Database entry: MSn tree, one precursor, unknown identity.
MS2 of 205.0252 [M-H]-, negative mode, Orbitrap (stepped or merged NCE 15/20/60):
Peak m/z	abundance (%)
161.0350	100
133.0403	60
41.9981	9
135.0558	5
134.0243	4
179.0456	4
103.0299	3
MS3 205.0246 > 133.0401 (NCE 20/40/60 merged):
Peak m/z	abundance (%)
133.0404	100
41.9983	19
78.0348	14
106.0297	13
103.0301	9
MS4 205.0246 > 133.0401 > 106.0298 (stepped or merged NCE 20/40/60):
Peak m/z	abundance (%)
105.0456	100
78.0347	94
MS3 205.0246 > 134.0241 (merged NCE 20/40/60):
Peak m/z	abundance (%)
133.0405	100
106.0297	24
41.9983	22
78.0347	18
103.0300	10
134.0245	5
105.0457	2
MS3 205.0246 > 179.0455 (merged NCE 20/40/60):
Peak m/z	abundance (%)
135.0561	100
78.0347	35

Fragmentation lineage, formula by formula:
C9H5N2O4- -(C2O3)-> C7H5N2O- -(CHN)-> C6H4NO-
C9H5N2O4- -(C2HNO2)-> C7H4NO2-
1. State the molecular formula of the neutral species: C9H6N2O4
2. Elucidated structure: O=C(O)CN1C(=O)c2ccncc2C1=O
